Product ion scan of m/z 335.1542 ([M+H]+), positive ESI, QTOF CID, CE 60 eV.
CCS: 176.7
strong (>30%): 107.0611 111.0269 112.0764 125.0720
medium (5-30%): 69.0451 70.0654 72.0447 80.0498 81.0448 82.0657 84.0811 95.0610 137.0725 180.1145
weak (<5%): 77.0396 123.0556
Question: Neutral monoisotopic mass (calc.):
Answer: 334.1463
Question: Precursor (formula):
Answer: C16H23N4O2S+
Question: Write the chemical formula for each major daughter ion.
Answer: 125.0720 C6H9N2O+; 112.0764 C6H10NO+; 107.0611 C6H7N2+
Question: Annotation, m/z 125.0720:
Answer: C6H9N2O+
Question: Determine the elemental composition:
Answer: C16H22N4O2S
Question: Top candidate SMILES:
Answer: O=C(CN1CCOC(Cn2cccn2)C1)NCCc1cccs1
